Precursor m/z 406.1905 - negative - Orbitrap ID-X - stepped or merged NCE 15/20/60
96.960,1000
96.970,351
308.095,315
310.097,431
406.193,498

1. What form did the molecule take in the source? [M+Cl]-
2. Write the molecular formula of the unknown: C21H29N3O3
3. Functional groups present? amide; alcohol; benzene ring; pyrazole
4. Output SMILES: CC(C)OCc1ccccc1CC(=O)NC1CC(Cn2cccn2)CC1O
